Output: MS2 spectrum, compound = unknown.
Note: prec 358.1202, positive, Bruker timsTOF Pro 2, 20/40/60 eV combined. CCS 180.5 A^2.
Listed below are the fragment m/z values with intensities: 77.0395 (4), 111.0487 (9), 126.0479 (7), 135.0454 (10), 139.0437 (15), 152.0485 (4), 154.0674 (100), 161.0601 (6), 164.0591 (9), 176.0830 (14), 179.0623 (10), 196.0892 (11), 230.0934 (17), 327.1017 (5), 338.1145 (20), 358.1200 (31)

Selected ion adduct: [M+H]+. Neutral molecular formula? C18H16FN3O4. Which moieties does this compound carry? methoxy; aniline nitrogen; benzene ring; aryl fluoride. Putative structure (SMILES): C1(c2nc(CNc3cc(OC)ccc3F)no2)COc2ccccc2O1. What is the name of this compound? N-{[5-(2,3-dihydro-1,4-benzodioxin-2-yl)-1,2,4-oxadiazol-3-yl]methyl}-2-fluoro-5-methoxyaniline.
